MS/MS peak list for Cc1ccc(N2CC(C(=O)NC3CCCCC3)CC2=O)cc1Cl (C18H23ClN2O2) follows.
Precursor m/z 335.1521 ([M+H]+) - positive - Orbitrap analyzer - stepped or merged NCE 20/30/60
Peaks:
154.042 (100) (C8H9ClN+), 335.152 (46) (C18H24ClN2O2+), 182.118 (25) (C10H16NO2+), 253.074 (15) (C12H14ClN2O2+), 100.039 (10) (C4H6NO2+), 55.054 (7) (C4H7+), 83.085 (3) (C6H11+), 72.044 (3) (C3H6NO+), 119.073 (2) (C8H9N+)
